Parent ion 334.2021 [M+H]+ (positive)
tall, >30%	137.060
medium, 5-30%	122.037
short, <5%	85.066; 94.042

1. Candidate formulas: C12H27N7O2S (+0.4 ppm), C19H27NO4 (+2.4 ppm), C9H25F2N7O4 (+3.6 ppm); 21 CHNOPSFCl formulas within 10 ppm
2. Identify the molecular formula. C19H27NO4
3. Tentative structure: C1CCC(C(=O)NCc2ccc(OC3CCCC3)c(OC)c2)OC1
4. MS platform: Bruker timsTOF Pro 2
5. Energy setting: 40 eV
6. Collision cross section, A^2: 188.5
